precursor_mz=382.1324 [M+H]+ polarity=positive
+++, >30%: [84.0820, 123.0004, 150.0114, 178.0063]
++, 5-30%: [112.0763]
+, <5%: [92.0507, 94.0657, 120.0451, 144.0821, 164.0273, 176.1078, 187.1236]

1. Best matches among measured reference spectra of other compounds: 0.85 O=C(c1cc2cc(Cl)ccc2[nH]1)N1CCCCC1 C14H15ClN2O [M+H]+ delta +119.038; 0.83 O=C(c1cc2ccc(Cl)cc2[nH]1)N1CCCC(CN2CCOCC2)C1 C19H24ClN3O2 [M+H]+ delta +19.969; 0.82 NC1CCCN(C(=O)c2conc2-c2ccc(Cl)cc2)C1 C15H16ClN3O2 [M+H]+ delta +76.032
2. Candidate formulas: C21H20ClN3O2 (+1.9 ppm), C19H19N5O2S (-2.2 ppm), C12H23ClF3N3O5 (-7.1 ppm), C11H15F4N9O2 (-8.8 ppm), C12H21F2N7OS2 (+9.0 ppm); 115 CHNOPSFCl formulas within 10 ppm
3. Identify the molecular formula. C21H20ClN3O2
4. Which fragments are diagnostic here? 84.0820 = tetrahydropyridinium (piperidine type)
5. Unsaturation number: 13
6. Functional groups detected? amide; benzene ring; indole; piperidine; aryl chloride
7. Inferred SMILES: O=C(Nc1ccccc1)C1CCCN(C(=O)c2cc3cc(Cl)ccc3[nH]2)C1
8. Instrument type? Bruker timsTOF Pro 2
9. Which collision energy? 60 eV
10. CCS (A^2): 198.1
